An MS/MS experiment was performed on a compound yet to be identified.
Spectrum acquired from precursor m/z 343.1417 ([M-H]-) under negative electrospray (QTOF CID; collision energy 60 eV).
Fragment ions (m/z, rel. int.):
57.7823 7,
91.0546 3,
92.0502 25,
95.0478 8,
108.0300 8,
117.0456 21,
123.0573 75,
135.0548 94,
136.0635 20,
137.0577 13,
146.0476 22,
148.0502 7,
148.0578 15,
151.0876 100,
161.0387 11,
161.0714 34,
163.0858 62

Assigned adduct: [M-H]-. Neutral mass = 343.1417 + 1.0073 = 344.1490 Da.
10 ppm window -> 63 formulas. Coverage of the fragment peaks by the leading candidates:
C10H20N10O2S -0.5 ppm, 99%
C17H20N4O4 +1.5 ppm, 96%
C12H21ClN8O2 +4.0 ppm, 99%
C11H21N8O3P +4.5 ppm, 99%
Fragment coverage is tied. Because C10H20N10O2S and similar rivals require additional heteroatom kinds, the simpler C17H20N4O4 is chosen (+1.5 ppm; RDBE 10).
Here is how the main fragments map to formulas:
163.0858 C9H11N2O-, loss of C8H8N2O3
161.0714 C9H9N2O-, loss of C8H10N2O3
151.0876 C8H11N2O-, loss of C9H8N2O3
135.0548 C7H7N2O-, loss of C10H12N2O3
123.0573 C6H7N2O-, loss of C11H12N2O3
Portions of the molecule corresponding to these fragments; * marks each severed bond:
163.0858 *Cc1c(CC)c(CC)n[nH]c1=O
151.0876 *c1c(CC)c(CC)n[nH]c1=O
Candidate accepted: CCc1n[nH]c(=O)c(CNC(=O)c2ccc(C(=O)O)c(C)n2)c1CC, C17H20N4O4.
